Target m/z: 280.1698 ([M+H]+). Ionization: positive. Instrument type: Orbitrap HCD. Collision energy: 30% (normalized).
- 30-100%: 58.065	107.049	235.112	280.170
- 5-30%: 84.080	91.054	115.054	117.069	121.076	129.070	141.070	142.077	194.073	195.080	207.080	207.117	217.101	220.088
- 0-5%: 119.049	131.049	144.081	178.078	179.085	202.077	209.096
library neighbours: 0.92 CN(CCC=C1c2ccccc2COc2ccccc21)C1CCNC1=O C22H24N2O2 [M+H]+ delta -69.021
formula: C19H21NO
fragments: 235.112 C17H15O+, 117.069 C9H9+, 107.049 C7H7O+, 84.080 C5H10N+, 58.065 C3H8N+
rdbe: 10
class: Dibenzoxepines
smiles: c12ccccc1COc1ccccc1C2=CCCN(C)C
name: doxepin
